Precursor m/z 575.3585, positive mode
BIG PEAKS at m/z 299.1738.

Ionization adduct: [2M+Na]+
Which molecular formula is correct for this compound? C16H24N2O2
What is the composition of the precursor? C32H48N4NaO4+
Which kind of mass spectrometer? Bruker timsTOF Pro 2
Which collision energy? 20 eV
CCS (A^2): 255.4
